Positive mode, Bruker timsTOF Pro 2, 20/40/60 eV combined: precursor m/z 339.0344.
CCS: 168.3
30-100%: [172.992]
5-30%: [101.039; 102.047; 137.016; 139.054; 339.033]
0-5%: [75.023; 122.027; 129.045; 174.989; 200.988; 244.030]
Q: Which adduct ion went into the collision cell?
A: [M+H]+
Q: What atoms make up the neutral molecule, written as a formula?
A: C12H16Cl2N2O3S
Q: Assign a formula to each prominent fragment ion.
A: 172.992 C8H7Cl2+, 137.016 C8H6Cl+, 122.027 C3H8NO2S+, 102.047 C8H6+, 101.039 C8H5+
Q: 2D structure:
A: c1ccc(Cl)c(C(C)C(=O)NCCNS(C)(=O)=O)c1Cl
